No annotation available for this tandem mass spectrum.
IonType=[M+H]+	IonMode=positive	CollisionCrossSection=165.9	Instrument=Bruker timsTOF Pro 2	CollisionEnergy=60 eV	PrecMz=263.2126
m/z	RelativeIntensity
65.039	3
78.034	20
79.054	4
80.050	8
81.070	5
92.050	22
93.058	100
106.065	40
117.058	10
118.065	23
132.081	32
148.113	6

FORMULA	C16H26N2O
SMILES	CC(C)CC(NCC1CCCC1O)c1ccccn1
NAME	2-({[3-methyl-1-(pyridin-2-yl)butyl]amino}methyl)cyclopentan-1-ol
